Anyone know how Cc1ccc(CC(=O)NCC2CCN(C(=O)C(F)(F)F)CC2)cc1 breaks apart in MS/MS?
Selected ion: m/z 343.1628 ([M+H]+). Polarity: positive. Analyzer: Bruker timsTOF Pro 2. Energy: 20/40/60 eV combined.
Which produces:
30-100%: 105.0703 [C8H9+] / 194.0796 [C8H11F3NO+] / 211.1061 [C8H14F3N2O+]
5-30%: 77.0388 [C6H5+] / 79.0543 [C6H7+] / 81.0701 [C6H9+] / 343.1630 [C17H22F3N2O2+]
0-5%: 103.0545 [C8H7+]
CCS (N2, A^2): 174.9
